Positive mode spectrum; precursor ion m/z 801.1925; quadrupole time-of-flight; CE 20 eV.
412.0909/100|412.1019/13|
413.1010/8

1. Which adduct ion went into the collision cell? [2M+Na]+
2. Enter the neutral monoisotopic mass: 389.1030
3. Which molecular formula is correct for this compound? C20H20ClNO5
